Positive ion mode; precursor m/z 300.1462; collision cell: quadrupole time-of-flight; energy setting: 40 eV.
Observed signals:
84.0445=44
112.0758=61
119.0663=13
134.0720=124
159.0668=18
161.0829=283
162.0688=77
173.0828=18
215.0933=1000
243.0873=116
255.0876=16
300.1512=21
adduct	[M+H]+
formula	C15H17N5O2
smiles	C1C(C(=O)Nc2ccc(-c3nnc[nH]3)cc2)CC(=O)N1CC
